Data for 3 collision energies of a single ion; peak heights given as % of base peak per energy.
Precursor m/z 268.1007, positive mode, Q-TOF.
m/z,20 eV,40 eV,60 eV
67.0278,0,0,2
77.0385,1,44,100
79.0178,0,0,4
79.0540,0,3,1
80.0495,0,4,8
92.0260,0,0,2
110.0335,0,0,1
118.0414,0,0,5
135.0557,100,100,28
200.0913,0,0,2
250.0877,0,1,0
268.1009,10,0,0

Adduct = [M+H]+
Fragments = 135.0557 C7H7N2O+
Formula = C11H11F2N5O
Name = 5-cyclopropyl-N-[1-(difluoromethyl)-1H-pyrazol-4-yl]-1H-pyrazole-3-carboxamide
Smiles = O=C(Nc1cnn(C(F)F)c1)c1cc(C2CC2)[nH]n1
